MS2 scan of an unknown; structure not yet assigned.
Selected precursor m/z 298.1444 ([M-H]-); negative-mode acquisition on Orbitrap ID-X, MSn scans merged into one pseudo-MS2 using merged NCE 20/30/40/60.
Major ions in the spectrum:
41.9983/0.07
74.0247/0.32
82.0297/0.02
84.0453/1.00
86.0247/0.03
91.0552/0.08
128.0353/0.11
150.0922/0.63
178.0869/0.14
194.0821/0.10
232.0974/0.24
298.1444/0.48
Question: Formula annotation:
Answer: C18H21NO3
Question: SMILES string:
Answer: O=C(O)CN(CCc1ccccc1)C(=O)C1CC2C=CC1C2
